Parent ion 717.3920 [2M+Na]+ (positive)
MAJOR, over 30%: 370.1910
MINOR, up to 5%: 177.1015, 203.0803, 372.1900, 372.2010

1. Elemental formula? C19H26FN3O2
2. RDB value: 8
3. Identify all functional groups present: lactam; urea; benzene ring; aryl fluoride
4. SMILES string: CCC(NC(=O)NCC1CC(=O)N(C2CC2)C1)c1ccc(C)c(F)c1
5. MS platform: Bruker timsTOF Pro 2
6. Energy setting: 60 eV
7. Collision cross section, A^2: 262.6
